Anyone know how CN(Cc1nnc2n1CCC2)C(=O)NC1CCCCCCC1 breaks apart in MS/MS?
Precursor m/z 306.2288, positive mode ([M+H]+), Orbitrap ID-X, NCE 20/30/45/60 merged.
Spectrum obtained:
110.0712;1.00 C5H8N3+, 153.1135;0.99 C7H13N4+, 306.2292;0.22 C16H28N5O+, 44.0495;0.12 C2H6N+, 69.0698;0.02 C5H9+, 100.0504;0.02
